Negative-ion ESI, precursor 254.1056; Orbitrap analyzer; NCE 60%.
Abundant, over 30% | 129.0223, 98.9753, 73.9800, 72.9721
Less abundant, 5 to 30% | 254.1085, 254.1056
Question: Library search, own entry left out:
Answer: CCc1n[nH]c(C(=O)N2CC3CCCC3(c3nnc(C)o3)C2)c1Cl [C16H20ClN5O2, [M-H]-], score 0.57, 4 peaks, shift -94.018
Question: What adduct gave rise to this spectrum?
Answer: [M-H]-
Question: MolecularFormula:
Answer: C12H18ClN3O
Question: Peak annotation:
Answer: 129.0223 C5H6ClN2-, 98.9753 C3ClN2-
Question: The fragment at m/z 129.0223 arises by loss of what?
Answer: C7H11NO
Question: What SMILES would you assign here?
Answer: CCc1n[nH]c(C(=O)N2CCCCCC2)c1Cl
